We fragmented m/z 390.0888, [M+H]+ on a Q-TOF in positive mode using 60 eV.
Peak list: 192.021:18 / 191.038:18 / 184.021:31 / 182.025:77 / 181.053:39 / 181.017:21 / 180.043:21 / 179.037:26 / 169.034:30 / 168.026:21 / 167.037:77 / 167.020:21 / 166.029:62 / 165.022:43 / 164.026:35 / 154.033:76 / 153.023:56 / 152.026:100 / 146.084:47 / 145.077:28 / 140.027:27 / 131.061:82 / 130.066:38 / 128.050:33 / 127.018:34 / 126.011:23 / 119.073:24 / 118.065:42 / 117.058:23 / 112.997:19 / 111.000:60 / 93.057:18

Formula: C18H17Cl2N5O
Precursor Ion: C18H18Cl2N5O+
Fragments: 167.037 C8H8ClN2+; 152.026 C8H7ClN+; 146.084 C9H10N2+; 131.061 C8H7N2+; 111.000 C6H4Cl+
Smiles: Cc1c(C(=O)Nc2cccc(Cl)c2N(C)C)nnn1-c1ccccc1Cl
Name: N-[3-chloro-2-(dimethylamino)phenyl]-1-(2-chlorophenyl)-5-methyl-1H-1,2,3-triazole-4-carboxamide
